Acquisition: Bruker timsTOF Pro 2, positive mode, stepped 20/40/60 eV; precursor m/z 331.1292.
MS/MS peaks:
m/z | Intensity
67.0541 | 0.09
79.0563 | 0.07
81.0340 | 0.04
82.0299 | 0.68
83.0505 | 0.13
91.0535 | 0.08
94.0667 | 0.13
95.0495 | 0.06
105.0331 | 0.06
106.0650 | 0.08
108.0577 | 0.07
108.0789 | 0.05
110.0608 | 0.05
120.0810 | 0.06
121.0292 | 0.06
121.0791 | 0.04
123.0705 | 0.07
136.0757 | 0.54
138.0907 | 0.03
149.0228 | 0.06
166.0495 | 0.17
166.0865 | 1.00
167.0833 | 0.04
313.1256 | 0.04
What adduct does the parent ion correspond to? [M+H]+
Possible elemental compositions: C17H18N2O5 (+1.1 ppm), C10H16ClFN10 (-3.9 ppm), C11H19N6O4P (+4.2 ppm), C9H19FN4O8 (+9.8 ppm); 65 CHNOPSFCl formulas within 10 ppm
Formula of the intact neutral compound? C17H18N2O5
What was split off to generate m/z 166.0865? C8H7NO3
What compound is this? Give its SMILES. Cc1cc(C2(NC(=O)c3cccc(C(=O)O)c3)CCOCC2)on1
Give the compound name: 3-{[4-(3-methyl-1,2-oxazol-5-yl)oxan-4-yl]carbamoyl}benzoic acid
